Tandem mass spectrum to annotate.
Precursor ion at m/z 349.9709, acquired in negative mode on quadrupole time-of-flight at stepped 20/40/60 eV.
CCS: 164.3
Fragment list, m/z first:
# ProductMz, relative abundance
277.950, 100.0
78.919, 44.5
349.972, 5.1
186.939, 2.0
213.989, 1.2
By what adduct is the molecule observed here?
[M-H]-
Monoisotopic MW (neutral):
350.9776
Which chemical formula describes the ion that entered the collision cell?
C11H13BrNO5S-
The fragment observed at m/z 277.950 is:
C8H9BrNO3S-
Anyone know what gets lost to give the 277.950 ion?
C3H4O2
Elemental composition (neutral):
C11H14BrNO5S
RDBE:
5
What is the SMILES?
COc1cc(Br)cc(S(=O)(=O)N(C)CCC(=O)O)c1
